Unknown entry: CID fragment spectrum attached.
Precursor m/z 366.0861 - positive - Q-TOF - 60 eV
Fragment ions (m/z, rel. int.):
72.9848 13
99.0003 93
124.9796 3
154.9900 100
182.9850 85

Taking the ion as [M+H]+, the neutral mass is 366.0861 - 1.0073 = 365.0788 Da.
Elemental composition C16H16ClN3O5 (+2.7 ppm, RDBE 10), picked from 123 formulas within 10 ppm.
Fragment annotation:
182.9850 C8H4ClO3+, loss of C8H13N3O2
154.9900 C7H4ClO2+, loss of C9H13N3O3
99.0003 C5H4Cl+, loss of C11H13N3O5
Spectrum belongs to 2-[(2R,4S)-1-(7-chloro-1,3-dioxaindane-5-carbonyl)-4-methoxypyrrolidin-2-yl]-5-methyl-1,3,4-oxadiazole (C16H16ClN3O5); structure given as c1(Cl)cc(C(=O)N2CC(OC)CC2c2nnc(C)o2)cc2c1OCO2.
Isomeric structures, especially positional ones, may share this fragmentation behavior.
